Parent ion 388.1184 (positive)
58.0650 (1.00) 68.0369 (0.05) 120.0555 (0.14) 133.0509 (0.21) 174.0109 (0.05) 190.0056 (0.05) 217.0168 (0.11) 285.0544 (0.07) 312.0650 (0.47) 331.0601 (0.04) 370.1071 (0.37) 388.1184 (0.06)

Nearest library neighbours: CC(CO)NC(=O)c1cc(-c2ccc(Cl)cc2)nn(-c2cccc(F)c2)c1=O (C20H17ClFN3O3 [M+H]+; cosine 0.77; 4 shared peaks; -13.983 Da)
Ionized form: [M+H]+
What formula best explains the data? C18H18ClN5O3
Precursor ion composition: C18H19ClN5O3+
Top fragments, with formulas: 370.1071 C18H17ClN5O2+; 312.0650 C15H11ClN5O+; 285.0544 C14H10ClN4O+; 217.0168 C11H6ClN2O+; 58.0650 C3H8N+
Precursor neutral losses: H2O (water) to 370.1071
Enter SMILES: CC(CO)NC(=O)c1cc(-c2ccc(Cl)cc2)nn(-c2cnn(C)c2)c1=O
Instrument: Orbitrap ID-X, MSn scans merged into one pseudo-MS2
Which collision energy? stepped or merged NCE 15/20/40/60
